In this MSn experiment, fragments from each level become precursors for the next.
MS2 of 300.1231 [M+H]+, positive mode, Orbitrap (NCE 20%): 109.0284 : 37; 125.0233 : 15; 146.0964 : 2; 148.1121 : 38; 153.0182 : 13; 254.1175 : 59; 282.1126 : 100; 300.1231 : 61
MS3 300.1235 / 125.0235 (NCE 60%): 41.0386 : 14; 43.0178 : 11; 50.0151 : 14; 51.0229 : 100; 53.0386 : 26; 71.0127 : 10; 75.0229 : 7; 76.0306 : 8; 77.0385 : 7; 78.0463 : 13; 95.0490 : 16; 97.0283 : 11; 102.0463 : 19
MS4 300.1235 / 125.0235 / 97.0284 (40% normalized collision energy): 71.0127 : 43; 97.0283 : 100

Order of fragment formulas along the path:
C17H18NO4+, minus C11H13NO gives C6H5O3+, minus CO gives C5H5O2+
{"formula": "C17H17NO4", "smiles": "O=C(c1ccoc1CC(=O)O)N1CCc2ccccc2CC1"}
